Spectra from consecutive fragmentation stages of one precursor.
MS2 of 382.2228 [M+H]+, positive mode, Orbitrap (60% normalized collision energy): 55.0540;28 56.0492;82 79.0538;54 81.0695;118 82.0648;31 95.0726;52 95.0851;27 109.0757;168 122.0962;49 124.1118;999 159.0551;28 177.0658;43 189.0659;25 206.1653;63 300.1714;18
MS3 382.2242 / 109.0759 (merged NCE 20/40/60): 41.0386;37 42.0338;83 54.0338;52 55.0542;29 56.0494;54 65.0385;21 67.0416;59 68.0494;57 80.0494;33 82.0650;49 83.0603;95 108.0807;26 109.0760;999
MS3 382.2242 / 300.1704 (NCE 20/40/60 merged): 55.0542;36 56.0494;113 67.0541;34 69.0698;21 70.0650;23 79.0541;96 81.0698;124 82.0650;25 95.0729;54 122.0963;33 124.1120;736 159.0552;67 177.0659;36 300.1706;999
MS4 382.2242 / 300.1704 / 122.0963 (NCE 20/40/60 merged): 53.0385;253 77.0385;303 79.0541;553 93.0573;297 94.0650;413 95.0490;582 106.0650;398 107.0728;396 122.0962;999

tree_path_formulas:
C21H28N5O2+, minus C15H19N3O2 gives C6H9N2+
C21H28N5O2+, minus C4H6N2 gives C17H22N3O2+, minus C9H10N2O2 gives C8H12N+
1. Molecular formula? C21H27N5O2
2. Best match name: 7-methoxy-3-({1-[2-(4-methyl-1H-pyrazol-1-yl)ethyl]piperidin-4-yl}methyl)-3,4-dihydroquinazolin-4-one
3. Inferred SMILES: COc1ccc2c(=O)n(CC3CCN(CCn4cc(C)cn4)CC3)cnc2c1
